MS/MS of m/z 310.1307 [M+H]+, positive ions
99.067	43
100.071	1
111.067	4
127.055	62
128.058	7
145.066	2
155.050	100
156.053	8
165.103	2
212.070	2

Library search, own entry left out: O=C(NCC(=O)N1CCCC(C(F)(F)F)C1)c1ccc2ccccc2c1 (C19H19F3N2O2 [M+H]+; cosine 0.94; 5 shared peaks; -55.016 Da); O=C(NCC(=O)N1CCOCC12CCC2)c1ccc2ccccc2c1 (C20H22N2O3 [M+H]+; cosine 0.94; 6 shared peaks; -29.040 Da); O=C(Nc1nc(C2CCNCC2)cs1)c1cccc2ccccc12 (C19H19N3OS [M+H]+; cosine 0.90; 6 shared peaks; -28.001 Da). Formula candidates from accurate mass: C10H21Cl2N7 (-0.4 ppm), C10H20ClF4N3O (+1.0 ppm), C16H15N5O2 (+2.7 ppm); 32 CHNOPSFCl formulas within 10 ppm. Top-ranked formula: C16H15N5O2. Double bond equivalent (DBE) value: 12. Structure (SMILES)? n1[nH]c(C)nc1NC(=O)CNC(=O)c1ccc2ccccc2c1. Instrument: Bruker timsTOF Pro 2. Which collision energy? 40 eV.
